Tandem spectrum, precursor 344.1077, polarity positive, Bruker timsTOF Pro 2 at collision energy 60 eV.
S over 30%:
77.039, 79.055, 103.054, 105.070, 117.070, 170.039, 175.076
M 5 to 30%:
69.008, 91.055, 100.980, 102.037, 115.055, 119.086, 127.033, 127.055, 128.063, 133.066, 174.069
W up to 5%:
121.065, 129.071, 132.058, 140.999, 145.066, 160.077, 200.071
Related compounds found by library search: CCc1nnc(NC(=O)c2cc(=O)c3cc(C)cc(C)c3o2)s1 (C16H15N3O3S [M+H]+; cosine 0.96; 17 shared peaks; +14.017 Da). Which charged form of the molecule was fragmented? [M+H]+. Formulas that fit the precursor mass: C17H17N3O3S (+4.0 ppm), C11H17ClF3N5O2 (-5.4 ppm), C12H15F2N7OS (-6.6 ppm), C22H17NOS (-7.8 ppm), C10H20ClFN5O3P (+8.1 ppm); 75 CHNOPSFCl formulas within 10 ppm. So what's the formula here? C17H17N3O3S. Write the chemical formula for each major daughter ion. 175.076 C11H11O2+, 117.070 C9H9+, 77.039 C6H5+. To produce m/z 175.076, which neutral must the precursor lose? C6H7N3OS. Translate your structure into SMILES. CCCc1nnc(NC(=O)c2cc(=O)c3cc(C)cc(C)c3o2)s1.
